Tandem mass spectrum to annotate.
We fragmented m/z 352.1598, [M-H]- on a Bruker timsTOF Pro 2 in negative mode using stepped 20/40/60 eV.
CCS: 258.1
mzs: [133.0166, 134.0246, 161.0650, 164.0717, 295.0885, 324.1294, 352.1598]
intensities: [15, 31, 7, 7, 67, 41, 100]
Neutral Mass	353.1661
Precursor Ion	C18H26NO4S-
Fragments	324.1294 C16H22NO4S-, 295.0885 C14H17NO4S-, 164.0717 C9H10NO2-, 161.0650 C7H13O2S-
Formula	C18H27NO4S
Groups	sulfonamide; benzene ring
Smiles	CCOc1ccc2c(c1)C(NS(=O)(=O)CC1CCCCC1)CCO2
